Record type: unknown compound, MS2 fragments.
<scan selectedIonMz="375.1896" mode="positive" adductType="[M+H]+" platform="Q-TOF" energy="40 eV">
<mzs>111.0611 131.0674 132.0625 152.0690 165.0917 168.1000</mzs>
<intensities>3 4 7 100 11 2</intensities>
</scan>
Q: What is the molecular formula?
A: C18H25F3N2O3
Q: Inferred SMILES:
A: COc1ccc(CCNC(=O)N2CCC(C(F)(F)F)C2(C)C)c(OC)c1
